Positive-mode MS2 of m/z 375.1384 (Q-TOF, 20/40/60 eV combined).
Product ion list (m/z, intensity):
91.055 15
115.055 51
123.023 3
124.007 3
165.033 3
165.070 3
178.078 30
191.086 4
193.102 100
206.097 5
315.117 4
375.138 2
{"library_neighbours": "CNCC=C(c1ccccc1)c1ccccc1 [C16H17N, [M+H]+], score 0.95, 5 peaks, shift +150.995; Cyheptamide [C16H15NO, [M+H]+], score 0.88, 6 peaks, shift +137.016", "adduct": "[M+H]+", "formula": "C19H22N2O4S", "fragments": "315.117 C17H19N2O2S+, 206.097 C15H12N+, 193.102 C15H13+, 191.086 C15H11+, 178.078 C14H10+, 124.007 C2H6NO3S+, 115.055 C9H7+, 91.055 C7H7+", "smiles": "CN(CCC(=O)O)S(=O)(=O)N1Cc2ccccc2CC1c1ccccc1"}
